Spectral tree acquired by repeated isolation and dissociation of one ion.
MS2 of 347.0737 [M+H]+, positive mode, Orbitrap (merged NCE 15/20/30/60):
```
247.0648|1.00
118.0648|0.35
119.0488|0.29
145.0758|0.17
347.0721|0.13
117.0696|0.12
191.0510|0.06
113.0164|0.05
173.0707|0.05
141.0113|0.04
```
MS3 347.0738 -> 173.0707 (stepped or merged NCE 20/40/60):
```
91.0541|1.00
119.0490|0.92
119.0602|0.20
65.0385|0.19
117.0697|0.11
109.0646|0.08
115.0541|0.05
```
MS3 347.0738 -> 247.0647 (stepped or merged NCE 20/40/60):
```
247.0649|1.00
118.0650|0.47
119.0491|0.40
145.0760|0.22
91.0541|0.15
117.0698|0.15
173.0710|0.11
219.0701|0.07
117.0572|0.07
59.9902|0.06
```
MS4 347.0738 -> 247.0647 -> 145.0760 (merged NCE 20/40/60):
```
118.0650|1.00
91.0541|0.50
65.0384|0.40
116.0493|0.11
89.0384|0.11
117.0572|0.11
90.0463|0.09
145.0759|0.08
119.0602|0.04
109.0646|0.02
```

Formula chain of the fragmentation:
C14H15N6OS2+ -(C3H4N2S)-> C11H11N4OS+
Molecular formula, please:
C14H14N6OS2
What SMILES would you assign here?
Cc1ccc(-c2nnc(SCC(=O)Nc3nccs3)n2N)cc1
